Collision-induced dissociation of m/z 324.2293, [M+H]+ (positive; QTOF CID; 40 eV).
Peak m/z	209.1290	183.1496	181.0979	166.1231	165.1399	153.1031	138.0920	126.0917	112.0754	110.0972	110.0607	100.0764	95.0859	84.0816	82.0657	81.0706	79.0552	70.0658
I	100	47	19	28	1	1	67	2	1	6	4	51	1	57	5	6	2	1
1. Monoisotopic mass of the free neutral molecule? 323.2209
2. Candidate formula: C17H29N3O3
3. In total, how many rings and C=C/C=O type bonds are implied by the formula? 5
4. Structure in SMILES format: C1CN(C(=O)NC2CCC(O)CC2)CCC1N1CCCCC1=O
5. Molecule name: 2-oxo-N-[(1r,4r)-4-hydroxycyclohexyl]-[1,4'-bipiperidine]-1'-carboxamide
